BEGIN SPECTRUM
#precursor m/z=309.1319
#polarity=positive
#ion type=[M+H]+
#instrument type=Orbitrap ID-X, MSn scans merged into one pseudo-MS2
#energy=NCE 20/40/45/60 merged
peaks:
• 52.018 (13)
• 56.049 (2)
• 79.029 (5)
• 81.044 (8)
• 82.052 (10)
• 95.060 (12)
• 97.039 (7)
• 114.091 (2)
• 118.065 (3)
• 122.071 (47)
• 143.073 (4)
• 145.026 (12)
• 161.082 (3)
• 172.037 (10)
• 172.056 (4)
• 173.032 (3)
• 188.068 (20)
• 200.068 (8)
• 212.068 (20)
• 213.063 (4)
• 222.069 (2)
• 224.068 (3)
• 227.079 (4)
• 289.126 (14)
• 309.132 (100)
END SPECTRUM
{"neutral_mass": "308.1249", "formula": "C15H15F3N4", "fragments": "289.126 C15H15F2N4+, 212.068 C11H9F3N+, 188.068 C9H9F3N+, 145.026 C7H4F3+, 122.071 C6H8N3+", "rdbe": "9", "groups": "aniline nitrogen; benzene ring; piperazine; trifluoromethyl", "smiles": "c1ccc(N2CCN(c3cnccn3)CC2)cc1C(F)(F)F"}
